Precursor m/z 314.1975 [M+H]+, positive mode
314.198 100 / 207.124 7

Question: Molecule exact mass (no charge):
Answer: 313.1903
Question: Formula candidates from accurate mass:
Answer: C17H23N5O (-0.1 ppm), C9H25ClFN9 (-1.0 ppm), C17H31NS2 (+1.4 ppm), C14H24FN5O2 (-3.8 ppm), C16H27NO5 (+4.2 ppm); 9 CHNOPSFCl formulas within 5 ppm
Question: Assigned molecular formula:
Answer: C17H23N5O
Question: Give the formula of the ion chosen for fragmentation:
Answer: C17H24N5O+
Question: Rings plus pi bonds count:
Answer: 9
Question: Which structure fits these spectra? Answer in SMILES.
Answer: CCCCN(C)c1ncc(C(=O)NCc2ccccc2)c(N)n1
Question: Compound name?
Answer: 4-AMINO-N-BENZYL-2-[BUTYL(METHYL)AMINO]PYRIMIDINE-5-CARBOXAMIDE
Question: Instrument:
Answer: Orbitrap ID-X
Question: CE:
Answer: NCE 20
